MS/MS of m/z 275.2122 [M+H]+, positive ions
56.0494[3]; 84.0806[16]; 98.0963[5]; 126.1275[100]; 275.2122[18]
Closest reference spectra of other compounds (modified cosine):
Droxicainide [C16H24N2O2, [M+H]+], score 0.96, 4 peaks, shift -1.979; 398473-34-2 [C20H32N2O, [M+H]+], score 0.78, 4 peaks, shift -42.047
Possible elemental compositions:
C17H26N2O (+1.5 ppm), C14H27FN2O2 (-2.7 ppm), C15H31O2P (-4.5 ppm)
Molecular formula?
C17H26N2O
Top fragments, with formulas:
126.1275 C8H16N+, 98.0963 C6H12N+, 84.0806 C5H10N+
Key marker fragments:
84.0806 = tetrahydropyridinium (piperidine type)
Which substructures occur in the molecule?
amide, tertiary amine, benzene ring, piperidine
Best-matching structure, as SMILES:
CCCN1CCCCC1C(=O)Nc1c(C)cccc1C
Which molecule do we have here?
Ropivacaine
Instrument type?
Orbitrap ID-X
Collision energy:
stepped or merged NCE 20/30/60
